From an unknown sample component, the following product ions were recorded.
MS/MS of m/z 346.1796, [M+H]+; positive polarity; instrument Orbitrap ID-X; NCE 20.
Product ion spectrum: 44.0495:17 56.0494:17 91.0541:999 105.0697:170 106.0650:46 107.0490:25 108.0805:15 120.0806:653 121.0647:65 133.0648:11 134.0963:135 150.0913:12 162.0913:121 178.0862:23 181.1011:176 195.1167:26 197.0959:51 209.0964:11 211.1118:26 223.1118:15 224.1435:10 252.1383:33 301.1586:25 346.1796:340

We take [M+H]+, so the intact neutral weighs 346.1796 - 1.0073 = 345.1723 Da.
Formula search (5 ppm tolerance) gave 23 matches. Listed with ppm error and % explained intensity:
C13H21F2N7O2 -0.5 ppm, 100%
C23H23NO2 -1.6 ppm, 100%
C14H25FN5O2P -1.9 ppm, 98%
C16H20FN7O +2.9 ppm, 98%
C20H24FNO3 -4.9 ppm, 99%
Parsimony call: C23H23NO2 (-1.6 ppm, RDBE 13) beats C13H21F2N7O2, which covers the fragments equally but needs more heteroatom kinds.
Reading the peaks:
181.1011 C14H13+, loss of C9H11NO2
134.0963 C9H12N+, loss of C14H12O2
120.0806 C8H10N+, loss of C15H14O2
105.0697 C8H9+, loss of C15H15NO2
91.0541 C7H7+, loss of C16H17NO2; benzyl/tropylium
Assigned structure CC(Oc1ccccc1)C(=O)N(Cc1ccccc1)Cc1ccccc1; molecular formula C23H23NO2.
